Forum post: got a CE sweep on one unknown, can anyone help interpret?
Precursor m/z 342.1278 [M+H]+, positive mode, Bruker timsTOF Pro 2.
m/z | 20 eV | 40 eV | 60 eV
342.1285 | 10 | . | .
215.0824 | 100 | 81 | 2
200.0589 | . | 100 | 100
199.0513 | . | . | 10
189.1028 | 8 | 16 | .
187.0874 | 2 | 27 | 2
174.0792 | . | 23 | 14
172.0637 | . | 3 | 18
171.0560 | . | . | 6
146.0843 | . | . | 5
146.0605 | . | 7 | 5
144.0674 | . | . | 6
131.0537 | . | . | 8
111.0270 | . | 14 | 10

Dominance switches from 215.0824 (C12H11N2O2+) to 200.0589 (C11H8N2O2+) across the collision energy range.
Chemical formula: C18H19N3O2S
Proposed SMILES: COc1ccccc1-c1nn(C)cc1C(=O)NCCc1cccs1
Compound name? 3-(2-methoxyphenyl)-1-methyl-N-[2-(thiophen-2-yl)ethyl]-1H-pyrazole-4-carboxamide
